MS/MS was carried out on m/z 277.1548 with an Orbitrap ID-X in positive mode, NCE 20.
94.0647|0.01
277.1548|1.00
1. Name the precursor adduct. [M+H]+
2. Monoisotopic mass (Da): 276.1474
3. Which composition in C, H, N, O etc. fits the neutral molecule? C15H20N2O3
4. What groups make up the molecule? carboxylic acid, amide, pyridine, piperidine
5. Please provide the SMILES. Cc1cc(C(=O)N2CCC(CCC(=O)O)CC2)ccn1
